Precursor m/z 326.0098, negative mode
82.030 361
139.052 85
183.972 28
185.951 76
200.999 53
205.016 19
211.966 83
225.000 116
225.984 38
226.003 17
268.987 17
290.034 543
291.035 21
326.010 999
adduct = [M-H]-
candidate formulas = C13H11Cl2N3O3 (-2.0 ppm), C10H14ClNO7S (-2.7 ppm), C11H9N3O7S (+2.9 ppm), C10H12F2NO5PS (+8.8 ppm); 98 CHNOPSFCl formulas within 10 ppm
formula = C13H11Cl2N3O3
fragments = 290.034 C13H9ClN3O3-; 185.951 C7H2Cl2NO-; 139.052 C6H7N2O2-
smiles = Cn1cc(C(=O)Nc2cccc(Cl)c2Cl)c(=O)n(C)c1=O
instrument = Bruker timsTOF Pro 2
collision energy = 20/40/60 eV combined
ccs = 172.8
